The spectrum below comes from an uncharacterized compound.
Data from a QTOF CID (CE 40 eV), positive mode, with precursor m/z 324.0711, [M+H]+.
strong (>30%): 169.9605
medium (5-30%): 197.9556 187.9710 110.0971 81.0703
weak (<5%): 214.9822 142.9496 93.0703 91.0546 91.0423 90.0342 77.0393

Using [M+H]+, the arithmetic 324.0711 - 1.0073 gives 323.0638 Da for M.
The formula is C14H18BrN3O (+1.5 ppm, RDBE 7).
The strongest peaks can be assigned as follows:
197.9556 C7H5BrNO+, loss of C7H14N2
169.9605 C6H5BrN+, loss of C8H14N2O
110.0971 C7H12N+, loss of C7H7BrN2O
93.0703 C7H9+, loss of C7H10BrN3O
91.0423 C6H5N+, loss of C8H14BrN2O
90.0342 C6H4N+, loss of C8H15BrN2O
81.0703 C6H9+, loss of C8H10BrN3O
Which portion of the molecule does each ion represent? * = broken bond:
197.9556 *C(=O)c1nc(C)ccc1Br
169.9605 *c1nc(C)ccc1Br
91.0423 *c1ccc(C)nc1*
90.0342 *c1ccc(C)nc1*
This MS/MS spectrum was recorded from Cc1ccc(Br)c(C(=O)N2CC(N)C3(CCC3)C2)n1, which has the formula C14H18BrN3O.
